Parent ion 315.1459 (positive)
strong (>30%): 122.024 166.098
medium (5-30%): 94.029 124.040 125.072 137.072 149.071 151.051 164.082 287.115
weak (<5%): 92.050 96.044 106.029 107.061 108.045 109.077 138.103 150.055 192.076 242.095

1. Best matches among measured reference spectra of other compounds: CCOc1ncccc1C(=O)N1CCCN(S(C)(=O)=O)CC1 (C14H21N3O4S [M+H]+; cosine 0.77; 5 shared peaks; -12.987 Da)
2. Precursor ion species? [M+H]+
3. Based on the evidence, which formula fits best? C16H18N4O3
4. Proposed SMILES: CCOc1ccc(C(=O)N2CCc3c(ncn(C)c3=O)C2)cn1
5. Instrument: Bruker timsTOF Pro 2
6. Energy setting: 40 eV
7. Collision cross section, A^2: 182.1
